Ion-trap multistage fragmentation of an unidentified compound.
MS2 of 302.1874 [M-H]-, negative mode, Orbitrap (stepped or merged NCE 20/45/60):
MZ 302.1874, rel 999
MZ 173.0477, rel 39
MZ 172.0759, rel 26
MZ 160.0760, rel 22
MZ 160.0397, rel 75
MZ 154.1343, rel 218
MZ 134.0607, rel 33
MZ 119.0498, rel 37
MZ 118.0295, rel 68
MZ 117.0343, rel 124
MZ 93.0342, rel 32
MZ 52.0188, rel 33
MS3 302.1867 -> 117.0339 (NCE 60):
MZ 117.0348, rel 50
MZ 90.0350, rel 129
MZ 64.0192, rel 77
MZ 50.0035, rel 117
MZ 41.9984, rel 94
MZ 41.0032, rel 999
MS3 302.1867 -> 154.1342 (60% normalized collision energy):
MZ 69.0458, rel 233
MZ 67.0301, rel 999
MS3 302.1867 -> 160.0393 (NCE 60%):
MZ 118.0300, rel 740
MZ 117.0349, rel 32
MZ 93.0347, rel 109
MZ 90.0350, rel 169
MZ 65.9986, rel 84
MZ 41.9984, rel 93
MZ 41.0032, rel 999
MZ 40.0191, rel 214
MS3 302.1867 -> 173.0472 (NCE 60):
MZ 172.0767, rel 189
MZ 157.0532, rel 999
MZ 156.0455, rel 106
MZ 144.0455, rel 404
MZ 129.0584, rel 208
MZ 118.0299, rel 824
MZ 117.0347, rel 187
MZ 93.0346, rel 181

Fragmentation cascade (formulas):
C17H24N3O2- -(C9H19N3O)-> C8H5O-
C17H24N3O2- -(C8H18N2)-> C9H6NO2-
C17H24N3O2- -(C7H17N2)-> C10H7NO2-
Proposed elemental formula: C17H25N3O2
Top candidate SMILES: CN(C)CCCNCCCNc1cc(=O)oc2ccccc12
